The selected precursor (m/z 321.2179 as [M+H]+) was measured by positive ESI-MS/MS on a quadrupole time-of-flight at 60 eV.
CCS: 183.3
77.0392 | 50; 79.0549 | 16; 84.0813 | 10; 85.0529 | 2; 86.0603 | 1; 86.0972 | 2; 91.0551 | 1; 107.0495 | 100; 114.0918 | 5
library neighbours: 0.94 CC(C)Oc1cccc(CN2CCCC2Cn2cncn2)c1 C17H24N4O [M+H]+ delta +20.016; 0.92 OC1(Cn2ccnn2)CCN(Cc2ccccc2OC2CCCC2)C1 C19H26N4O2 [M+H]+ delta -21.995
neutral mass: 320.2100
candidate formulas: C18H28N2O3 (+2.0 ppm), C16H33O4P (-3.2 ppm), C18H31ClF2 (+7.5 ppm), C15H32N2O3S (-8.6 ppm); 15 CHNOPSFCl formulas within 10 ppm
formula: C18H28N2O3
smiles: CCN1CCOC(C(=O)N(C)Cc2cccc(OC(C)C)c2)C1
